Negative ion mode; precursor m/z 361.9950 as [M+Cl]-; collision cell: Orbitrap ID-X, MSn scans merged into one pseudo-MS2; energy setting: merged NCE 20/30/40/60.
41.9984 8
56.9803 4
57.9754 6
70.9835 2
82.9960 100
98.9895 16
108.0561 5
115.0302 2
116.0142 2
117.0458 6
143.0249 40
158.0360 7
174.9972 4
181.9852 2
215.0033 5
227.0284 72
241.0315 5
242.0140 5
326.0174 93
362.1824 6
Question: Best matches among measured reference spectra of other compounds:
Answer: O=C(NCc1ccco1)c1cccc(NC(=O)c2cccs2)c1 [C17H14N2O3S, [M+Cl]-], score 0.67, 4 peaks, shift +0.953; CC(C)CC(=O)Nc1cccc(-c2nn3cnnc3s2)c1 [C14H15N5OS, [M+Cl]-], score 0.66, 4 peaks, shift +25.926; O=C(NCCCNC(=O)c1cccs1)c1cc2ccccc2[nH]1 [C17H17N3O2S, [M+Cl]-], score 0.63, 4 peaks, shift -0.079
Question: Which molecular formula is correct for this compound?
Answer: C14H9N5OS2
Question: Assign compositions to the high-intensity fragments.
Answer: 326.0174 C14H8N5OS2-; 242.0140 C10H4N5OS-; 82.9960 C4H3S-; 41.9984 CNO-
Question: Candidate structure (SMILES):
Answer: O=C(Nc1ccc(-c2nn3cnnc3s2)cc1)c1cccs1
